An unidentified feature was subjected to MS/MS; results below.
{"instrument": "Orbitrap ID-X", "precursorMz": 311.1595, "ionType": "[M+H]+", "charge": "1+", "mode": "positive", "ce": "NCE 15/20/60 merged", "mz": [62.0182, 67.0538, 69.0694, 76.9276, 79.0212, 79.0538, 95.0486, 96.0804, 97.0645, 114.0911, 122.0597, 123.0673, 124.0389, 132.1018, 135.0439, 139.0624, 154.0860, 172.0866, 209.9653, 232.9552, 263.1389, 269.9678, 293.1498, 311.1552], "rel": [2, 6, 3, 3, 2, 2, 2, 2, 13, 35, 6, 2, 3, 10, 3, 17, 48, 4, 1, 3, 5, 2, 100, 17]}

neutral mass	310.1529
precursor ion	C15H23N2O5+
formula	C15H22N2O5
groups	alcohol; methoxy; urea; benzene ring
smiles	COc1ccc(NC(=O)NCC2(O)CCOCC2)c(OC)c1
